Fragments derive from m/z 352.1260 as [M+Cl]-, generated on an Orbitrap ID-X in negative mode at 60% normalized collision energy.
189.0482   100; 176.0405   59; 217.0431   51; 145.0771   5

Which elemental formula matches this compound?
C17H23N3OS
Neutral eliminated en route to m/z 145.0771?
C8H14ClNOS
Which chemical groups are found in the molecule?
amide, thioether, benzene ring, imidazole
Structure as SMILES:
Cc1cc2nc(SCC(=O)N3CCCCCC3)[nH]c2cc1C
